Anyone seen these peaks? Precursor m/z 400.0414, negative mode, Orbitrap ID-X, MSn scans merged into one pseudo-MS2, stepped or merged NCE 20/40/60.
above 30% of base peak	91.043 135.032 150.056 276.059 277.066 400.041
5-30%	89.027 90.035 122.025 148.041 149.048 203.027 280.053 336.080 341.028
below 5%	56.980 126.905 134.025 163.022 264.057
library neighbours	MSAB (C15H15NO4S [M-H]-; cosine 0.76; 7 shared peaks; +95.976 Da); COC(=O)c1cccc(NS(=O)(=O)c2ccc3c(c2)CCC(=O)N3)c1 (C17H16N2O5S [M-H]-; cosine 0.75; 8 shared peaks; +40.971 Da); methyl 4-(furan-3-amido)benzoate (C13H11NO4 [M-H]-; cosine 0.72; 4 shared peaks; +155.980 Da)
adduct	[M-H]-
formula	C20H16ClNO4S
fragments	150.056 C8H8NO2-; 149.048 C8H7NO2-; 148.041 C8H6NO2-; 135.032 C7H5NO2-; 91.043 C6H5N-
smiles	c1cc(NS(=O)(=O)c2ccc(-c3ccc(Cl)cc3)cc2)ccc1C(=O)OC
